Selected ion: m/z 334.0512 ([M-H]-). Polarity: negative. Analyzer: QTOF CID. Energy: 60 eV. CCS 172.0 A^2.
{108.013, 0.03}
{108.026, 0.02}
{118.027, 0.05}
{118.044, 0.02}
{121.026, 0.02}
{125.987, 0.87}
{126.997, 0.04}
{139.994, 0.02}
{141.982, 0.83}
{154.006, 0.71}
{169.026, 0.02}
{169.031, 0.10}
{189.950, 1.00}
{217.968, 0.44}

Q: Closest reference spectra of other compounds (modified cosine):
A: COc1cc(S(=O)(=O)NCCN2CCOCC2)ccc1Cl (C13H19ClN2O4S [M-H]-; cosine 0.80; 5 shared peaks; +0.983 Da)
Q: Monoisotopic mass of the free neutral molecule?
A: 335.0594
Q: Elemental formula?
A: C13H18ClNO5S
Q: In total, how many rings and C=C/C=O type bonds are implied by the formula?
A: 5
Q: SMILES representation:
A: CCN(C(C)CC(=O)O)S(=O)(=O)c1ccc(OC)c(Cl)c1
